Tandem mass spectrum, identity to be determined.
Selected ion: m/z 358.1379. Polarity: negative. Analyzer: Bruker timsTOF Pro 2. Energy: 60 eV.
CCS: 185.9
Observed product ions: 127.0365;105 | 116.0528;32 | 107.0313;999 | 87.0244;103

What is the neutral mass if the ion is [M-H]-? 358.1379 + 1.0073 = 359.1452 Da.
Taking C19H19F2N3O2 from the 72 candidates at 10 ppm (+1.8 ppm error, RDBE 11).
Fragment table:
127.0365 C7H5F2-, loss of C12H13N3O2
87.0244 C7H3-, loss of C12H15F2N3O2
The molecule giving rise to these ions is Cc1cc(C(=O)NCC2CC(=O)N(C)C2c2ccncc2)c(F)cc1F (C19H19F2N3O2).
